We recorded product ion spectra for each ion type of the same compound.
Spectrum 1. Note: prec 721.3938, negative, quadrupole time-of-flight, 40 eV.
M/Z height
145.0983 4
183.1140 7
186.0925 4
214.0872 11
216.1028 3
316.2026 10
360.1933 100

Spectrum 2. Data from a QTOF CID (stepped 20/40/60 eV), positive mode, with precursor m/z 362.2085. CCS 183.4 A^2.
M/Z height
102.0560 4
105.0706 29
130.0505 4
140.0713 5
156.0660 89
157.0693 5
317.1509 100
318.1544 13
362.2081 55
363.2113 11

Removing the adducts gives 361.2005 from 721.3938 as [2M-H]-; 361.2012 from 362.2085 as [M+H]+.
Identify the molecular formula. C19H27N3O4. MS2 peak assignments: from the [M+H]+ precursor, 317.1509 C17H21N2O4+; 156.0660 C7H10NO3+; 140.0713 C7H10NO2+; 105.0706 C8H9+; 102.0560 C4H8NO2+. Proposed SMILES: O=C1CC(C(=O)N(CCN(C)C)CC(=O)O)CN1Cc1ccc(C)cc1.
